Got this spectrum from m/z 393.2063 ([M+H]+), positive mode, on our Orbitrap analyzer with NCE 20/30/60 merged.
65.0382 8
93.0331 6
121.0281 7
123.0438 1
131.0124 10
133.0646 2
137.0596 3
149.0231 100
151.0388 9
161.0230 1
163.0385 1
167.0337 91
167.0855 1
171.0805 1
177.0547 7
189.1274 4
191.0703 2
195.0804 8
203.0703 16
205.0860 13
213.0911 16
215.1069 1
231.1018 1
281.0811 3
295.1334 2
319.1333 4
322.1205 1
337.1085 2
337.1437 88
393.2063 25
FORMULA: C25H28O4
FRAGMENTS: 337.1437 C21H21O4+; 213.0911 C14H13O2+; 205.0860 C12H13O3+; 203.0703 C12H11O3+; 149.0231 C8H5O3+
RDBE: 12
SMILES: CC(C)=CCc1cc(C2CC(=O)c3ccc(O)c(CC=C(C)C)c3O2)ccc1O
NAME: Glabrol
MAIN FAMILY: Fabaceae
